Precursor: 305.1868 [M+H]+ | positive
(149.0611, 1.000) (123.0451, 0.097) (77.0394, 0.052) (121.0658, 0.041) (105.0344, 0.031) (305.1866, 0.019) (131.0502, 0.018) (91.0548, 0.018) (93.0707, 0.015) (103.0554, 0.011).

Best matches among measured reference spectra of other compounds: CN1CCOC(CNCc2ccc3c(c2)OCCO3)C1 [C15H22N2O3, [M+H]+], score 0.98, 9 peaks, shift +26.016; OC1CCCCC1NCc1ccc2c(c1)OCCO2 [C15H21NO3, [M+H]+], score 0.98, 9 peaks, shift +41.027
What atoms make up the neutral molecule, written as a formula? C17H24N2O3
Annotate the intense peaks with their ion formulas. 149.0611 C9H9O2+; 123.0451 C7H7O2+; 77.0394 C6H5+
Which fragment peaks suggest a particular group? 77.0394 = phenyl
Please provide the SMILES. c1cc2c(cc1CNCC1CN(C3CC3)CCO1)OCCO2
Which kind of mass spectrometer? Bruker timsTOF Pro 2
Energy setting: 20/40/60 eV combined
CCS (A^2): 175.0
